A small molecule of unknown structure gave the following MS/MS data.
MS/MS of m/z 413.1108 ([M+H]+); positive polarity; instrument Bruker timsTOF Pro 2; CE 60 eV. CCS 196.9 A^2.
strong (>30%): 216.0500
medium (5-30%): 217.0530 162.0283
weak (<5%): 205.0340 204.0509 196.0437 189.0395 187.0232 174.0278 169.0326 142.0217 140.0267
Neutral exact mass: 412.1026. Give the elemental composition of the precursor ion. C17H17ClF3N6O+. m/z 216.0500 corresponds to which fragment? C7H5F3N5+. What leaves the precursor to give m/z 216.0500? C10H12ClNO. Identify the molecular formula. C17H16ClF3N6O. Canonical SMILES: CCCN(CC(=O)Nc1ccc(Cl)cc1)c1cc(C(F)(F)F)nc2ncnn12. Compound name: N-(4-chlorophenyl)-2-{propyl[5-(trifluoromethyl)-[1,2,4]triazolo[1,5-a]pyrimidin-7-yl]amino}acetamide.
